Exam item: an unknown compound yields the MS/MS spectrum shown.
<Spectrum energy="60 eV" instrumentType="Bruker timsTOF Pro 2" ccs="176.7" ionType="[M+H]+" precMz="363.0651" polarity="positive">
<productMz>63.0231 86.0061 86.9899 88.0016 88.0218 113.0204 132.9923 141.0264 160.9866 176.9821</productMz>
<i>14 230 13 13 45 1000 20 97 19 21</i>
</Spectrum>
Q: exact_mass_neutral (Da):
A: 362.0570
Q: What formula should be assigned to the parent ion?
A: C14H17F2N2O3S2+
Q: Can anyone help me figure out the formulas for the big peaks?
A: 88.0218 C3H6NS+; 86.0061 C3H4NS+
Q: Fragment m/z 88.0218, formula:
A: C3H6NS+
Q: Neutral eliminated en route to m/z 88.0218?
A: C11H11F2NO3S
Q: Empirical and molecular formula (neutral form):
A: C14H16F2N2O3S2
Q: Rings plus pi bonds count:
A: 7
Q: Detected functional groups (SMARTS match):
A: amide; sulfonamide; thioether; benzene ring; aryl fluoride
Q: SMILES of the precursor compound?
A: O=C(NCC1CC1)C1CSCN1S(=O)(=O)c1cc(F)cc(F)c1
